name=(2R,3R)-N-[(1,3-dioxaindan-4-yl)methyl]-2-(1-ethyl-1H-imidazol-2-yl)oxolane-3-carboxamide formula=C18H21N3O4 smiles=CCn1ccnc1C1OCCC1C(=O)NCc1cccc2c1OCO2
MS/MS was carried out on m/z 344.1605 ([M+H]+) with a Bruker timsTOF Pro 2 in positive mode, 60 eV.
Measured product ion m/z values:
- less abundant: 79.055 [C6H7+],82.053 [C4H6N2+],105.034 [C7H5O+],106.053 [C6H6N2+],107.061 [C6H7N2+],109.077 [C6H9N2+],119.061 [C7H7N2+],125.072 [C6H9N2O+],135.092 [C8H11N2+],136.100 [C8H12N2+],149.108 [C9H13N2+],167.119 [C9H15N2O+]
- abundant: 77.040 [C6H5+],121.077 [C7H9N2+],135.045 [C8H7O2+],137.108 [C8H13N2+]
Ion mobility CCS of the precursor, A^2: 181.8
